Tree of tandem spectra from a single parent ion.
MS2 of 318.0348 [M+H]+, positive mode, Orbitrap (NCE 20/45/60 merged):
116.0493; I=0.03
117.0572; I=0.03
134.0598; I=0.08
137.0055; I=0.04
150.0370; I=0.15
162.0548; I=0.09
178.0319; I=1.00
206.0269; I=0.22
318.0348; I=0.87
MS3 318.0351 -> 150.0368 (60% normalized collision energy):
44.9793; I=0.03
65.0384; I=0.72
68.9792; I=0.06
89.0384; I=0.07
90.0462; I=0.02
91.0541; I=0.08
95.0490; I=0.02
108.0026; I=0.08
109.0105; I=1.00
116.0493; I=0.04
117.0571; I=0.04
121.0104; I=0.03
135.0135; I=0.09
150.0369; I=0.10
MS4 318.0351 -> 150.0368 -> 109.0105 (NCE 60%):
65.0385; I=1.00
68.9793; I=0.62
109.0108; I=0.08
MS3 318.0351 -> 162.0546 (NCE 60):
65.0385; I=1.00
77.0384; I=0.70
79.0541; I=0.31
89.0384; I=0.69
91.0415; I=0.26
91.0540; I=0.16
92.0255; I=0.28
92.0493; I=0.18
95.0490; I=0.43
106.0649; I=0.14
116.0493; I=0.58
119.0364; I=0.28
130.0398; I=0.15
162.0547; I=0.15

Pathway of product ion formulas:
C16H13ClNO2S+ -(C8H5ClO2)-> C8H8NS+ -(C2H3N)-> C6H5S+
C16H13ClNO2S+ -(C7H5ClS)-> C9H8NO2+
1. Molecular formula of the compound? C16H12ClNO2S
2. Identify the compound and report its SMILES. Cn1c(=O)c(Sc2ccc(Cl)cc2)c(O)c2ccccc21
3. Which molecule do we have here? 3-[(4-chlorophenyl)sulfanyl]-4-hydroxy-1-methyl-2(1H)-quinolinone
